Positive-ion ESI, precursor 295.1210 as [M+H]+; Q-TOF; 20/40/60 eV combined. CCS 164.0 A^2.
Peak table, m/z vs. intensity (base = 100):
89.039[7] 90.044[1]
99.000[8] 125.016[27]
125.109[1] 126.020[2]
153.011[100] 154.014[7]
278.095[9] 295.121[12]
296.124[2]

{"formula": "C15H19ClN2O2", "smiles": "C1CCC(CC(N)=O)CN1C(=O)c1ccc(C)cc1Cl"}
